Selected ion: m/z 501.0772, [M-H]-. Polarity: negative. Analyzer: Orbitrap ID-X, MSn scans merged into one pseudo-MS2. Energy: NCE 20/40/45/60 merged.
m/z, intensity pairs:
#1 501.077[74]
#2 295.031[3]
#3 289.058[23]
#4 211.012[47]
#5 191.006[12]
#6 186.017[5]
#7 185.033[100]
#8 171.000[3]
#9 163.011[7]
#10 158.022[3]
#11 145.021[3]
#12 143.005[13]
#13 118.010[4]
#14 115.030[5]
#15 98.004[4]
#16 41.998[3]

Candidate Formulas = C16H28Cl2F3N2O4PS (+1.6 ppm), C24H12F6N4O2 (-3.9 ppm), C16H24Cl2N4O10 (-4.9 ppm), C12H20Cl2F4N8O5 (-5.0 ppm); 282 CHNOPSFCl formulas within 5 ppm
Formula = C24H12F6N4O2
Fragments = 211.012 C9H2F3N2O-, 191.006 C9HF2N2O-, 185.033 C8H4F3N2-, 163.011 C8HF2N2-, 115.030 C7H3N2-
Smiles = N#Cc1ccc(NC(=O)c2cccc(C(=O)Nc3ccc(C#N)c(C(F)(F)F)c3)c2)cc1C(F)(F)F
Name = DJ-V-159
